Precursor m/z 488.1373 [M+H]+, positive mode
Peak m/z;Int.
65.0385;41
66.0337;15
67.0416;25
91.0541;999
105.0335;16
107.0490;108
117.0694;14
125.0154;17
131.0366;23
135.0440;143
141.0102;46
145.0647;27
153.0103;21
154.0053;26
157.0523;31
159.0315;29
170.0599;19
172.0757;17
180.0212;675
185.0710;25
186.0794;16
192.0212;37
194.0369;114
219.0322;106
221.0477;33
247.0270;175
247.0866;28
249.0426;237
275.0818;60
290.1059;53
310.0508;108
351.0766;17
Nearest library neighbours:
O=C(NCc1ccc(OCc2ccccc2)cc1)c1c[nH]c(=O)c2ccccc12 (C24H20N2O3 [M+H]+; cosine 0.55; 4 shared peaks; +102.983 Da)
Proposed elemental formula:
C27H22ClN3O4
RDBE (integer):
18
Best-matching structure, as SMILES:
Cn1nc(C(=O)N(Cc2ccccc2)Cc2ccc(C(=O)O)cc2)c2c1-c1cc(Cl)ccc1OC2
Q: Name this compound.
Nidufexor
Which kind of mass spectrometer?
Orbitrap ID-X
Collision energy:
NCE 60%
